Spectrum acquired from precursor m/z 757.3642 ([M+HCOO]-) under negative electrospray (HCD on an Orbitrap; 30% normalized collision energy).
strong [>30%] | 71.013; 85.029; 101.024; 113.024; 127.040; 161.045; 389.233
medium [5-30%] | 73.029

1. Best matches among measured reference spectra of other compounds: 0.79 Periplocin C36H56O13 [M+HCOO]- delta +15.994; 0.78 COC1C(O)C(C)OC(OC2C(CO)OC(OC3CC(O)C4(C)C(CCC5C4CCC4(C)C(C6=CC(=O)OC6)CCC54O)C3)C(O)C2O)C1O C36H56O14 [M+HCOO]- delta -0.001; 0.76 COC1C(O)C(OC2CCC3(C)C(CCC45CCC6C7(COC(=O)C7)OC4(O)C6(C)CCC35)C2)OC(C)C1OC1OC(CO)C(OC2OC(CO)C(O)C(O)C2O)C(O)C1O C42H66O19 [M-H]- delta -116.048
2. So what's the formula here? C36H56O14
3. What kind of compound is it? Steroids and steroid derivatives / Steroid lactones
4. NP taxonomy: Terpenoids; Steroids; Cardenolides
5. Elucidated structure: COC1C(O)C(OC2CC(O)C3(C)C(CCC4C3CCC3(C)C(C5=CC(=O)OC5)CCC43O)C2)OC(C)C1OC1OC(CO)C(O)C(O)C1O
6. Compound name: Acobioside a
